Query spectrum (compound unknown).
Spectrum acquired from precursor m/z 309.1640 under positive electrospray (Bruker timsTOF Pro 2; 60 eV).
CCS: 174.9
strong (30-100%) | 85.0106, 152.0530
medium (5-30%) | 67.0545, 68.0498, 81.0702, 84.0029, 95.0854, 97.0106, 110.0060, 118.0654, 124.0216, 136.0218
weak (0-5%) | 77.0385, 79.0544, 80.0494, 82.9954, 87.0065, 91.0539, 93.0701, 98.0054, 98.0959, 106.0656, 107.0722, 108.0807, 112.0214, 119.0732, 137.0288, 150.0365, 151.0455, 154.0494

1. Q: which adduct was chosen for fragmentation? [M+H]+
2. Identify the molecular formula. C16H24N2O2S
3. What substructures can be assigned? amide, alcohol, thiazole
4. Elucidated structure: CC(NC(=O)CC1(O)CCCCC1)c1csc(C2CC2)n1
